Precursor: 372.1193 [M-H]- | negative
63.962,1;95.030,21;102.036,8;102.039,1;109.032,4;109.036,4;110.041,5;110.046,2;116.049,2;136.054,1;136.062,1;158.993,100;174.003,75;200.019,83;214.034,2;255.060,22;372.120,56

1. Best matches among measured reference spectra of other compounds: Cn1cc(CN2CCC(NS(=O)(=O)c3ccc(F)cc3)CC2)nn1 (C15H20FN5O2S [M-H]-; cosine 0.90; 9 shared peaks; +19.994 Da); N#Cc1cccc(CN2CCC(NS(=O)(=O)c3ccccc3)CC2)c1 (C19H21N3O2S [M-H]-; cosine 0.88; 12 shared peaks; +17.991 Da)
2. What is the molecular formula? C19H20FN3O2S
3. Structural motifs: tertiary amine; nitrile; sulfonamide; benzene ring; piperidine; aryl fluoride
4. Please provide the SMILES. N#Cc1ccccc1CN1CCC(NS(=O)(=O)c2ccc(F)cc2)CC1
5. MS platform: Bruker timsTOF Pro 2
6. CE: 40 eV
7. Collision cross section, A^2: 193.7
